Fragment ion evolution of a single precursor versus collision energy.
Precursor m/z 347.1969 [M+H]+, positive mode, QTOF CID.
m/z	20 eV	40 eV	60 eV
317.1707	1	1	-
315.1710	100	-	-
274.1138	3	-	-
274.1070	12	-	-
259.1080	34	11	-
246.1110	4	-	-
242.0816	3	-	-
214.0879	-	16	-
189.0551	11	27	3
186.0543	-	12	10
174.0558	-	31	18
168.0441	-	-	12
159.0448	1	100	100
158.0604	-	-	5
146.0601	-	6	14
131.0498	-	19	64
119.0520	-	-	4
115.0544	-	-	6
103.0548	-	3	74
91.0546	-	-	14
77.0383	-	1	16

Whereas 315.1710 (C18H23N2O3+) is the most intense fragment under gentle conditions, 159.0448 (C10H7O2+) prevails under harsh ones.
Peak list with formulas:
315.1710 C18H23N2O3+; 274.1070 C15H16NO4+; 259.1080 C14H15N2O3+; 214.0879 C13H12NO2+; 189.0551 C11H9O3+; 186.0543 C11H8NO2+; 174.0558 C10H8NO2+; 168.0441 C11H6NO+
Best-fit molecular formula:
C19H26N2O4
Please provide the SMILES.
c1(C(=O)N(CC)CC(=O)NC(C)(C)C)oc2ccccc2c1COC
